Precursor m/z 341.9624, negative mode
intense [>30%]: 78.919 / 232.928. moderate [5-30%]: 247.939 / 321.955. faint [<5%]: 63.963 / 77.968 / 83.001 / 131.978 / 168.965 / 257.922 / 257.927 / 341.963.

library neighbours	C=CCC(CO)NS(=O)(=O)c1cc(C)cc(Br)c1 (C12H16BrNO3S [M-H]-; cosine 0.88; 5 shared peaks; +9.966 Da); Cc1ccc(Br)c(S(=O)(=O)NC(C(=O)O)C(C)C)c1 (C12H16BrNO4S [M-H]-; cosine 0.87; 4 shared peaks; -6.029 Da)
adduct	[M-H]-
neutral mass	342.9689
formula	C10H12BrF2NO3S
precursor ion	C10H11BrF2NO3S-
smiles	Cc1c(Br)cccc1S(=O)(=O)NCC(F)(F)CO
instrument	Bruker timsTOF Pro 2
collision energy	40 eV
ccs	158.5
